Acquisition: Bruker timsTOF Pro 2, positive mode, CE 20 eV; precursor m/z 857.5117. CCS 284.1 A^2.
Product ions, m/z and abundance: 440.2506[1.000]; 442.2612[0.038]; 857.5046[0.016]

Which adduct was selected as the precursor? [2M+Na]+
Enter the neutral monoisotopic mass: 417.2603
Proposed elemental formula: C21H34F3N3O2
